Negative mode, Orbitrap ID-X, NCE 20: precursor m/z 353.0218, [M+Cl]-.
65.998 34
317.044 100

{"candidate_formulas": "C17H12F2O2S (-0.7 ppm), C14H11ClN4O3 (+1.4 ppm), C12H12F6OS (+3.4 ppm), C10H9F3N6OS (+4.2 ppm), C13H16Cl2N2O3 (-4.4 ppm); 46 CHNOPSFCl formulas within 5 ppm", "formula": "C14H11ClN4O3", "groups": "amide; methoxy; benzene ring; pyrazole; aryl chloride", "smiles": "COc1cc(C(=O)Nc2cnn(-c3ccccc3Cl)c2)on1"}
